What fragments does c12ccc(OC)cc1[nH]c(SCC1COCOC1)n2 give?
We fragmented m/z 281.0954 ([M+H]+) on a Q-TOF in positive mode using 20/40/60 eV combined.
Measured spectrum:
281.097 (100) (C13H17N2O3S+) | 251.086 (32) (C12H15N2O2S+) | 180.036 (16) (C8H8N2OS+) | 193.044 (16) (C9H9N2OS+) | 165.013 (15) (C7H5N2OS+) | 181.044 (11) (C8H9N2OS+) | 179.028 (6) (C8H7N2OS+) | 149.072 (5) (C8H9N2O+)
